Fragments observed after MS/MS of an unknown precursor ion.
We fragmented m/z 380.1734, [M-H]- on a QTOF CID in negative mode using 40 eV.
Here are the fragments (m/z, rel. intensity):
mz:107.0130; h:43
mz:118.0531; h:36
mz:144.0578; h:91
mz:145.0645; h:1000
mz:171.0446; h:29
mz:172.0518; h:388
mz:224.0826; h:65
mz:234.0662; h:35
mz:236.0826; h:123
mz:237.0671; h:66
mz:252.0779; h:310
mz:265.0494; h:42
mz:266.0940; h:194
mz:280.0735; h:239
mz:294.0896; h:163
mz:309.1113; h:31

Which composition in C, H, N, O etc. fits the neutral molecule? C20H23N5O3. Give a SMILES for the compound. CCCOc1ccc(C(=O)Nc2cc(-n3cnnn3)ccc2C)cc1OCC.
